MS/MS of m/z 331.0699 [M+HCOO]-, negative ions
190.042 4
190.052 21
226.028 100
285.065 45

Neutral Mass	286.0720
Candidate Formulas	C16H9F3N2 (-0.3 ppm), C12H15ClN2O4 (-1.2 ppm), C15H14ClF3 (-6.7 ppm), C8H8F2N8O2 (-7.4 ppm), C10H20ClFN2S2 (-8.2 ppm); 45 CHNOPSFCl formulas within 10 ppm
Formula	C12H15ClN2O4
Smiles	NC(=O)CC1(O)CCCN(C(=O)c2ccc(Cl)o2)C1
Instrument	Bruker timsTOF Pro 2
Collision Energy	20 eV
Ccs	171.6
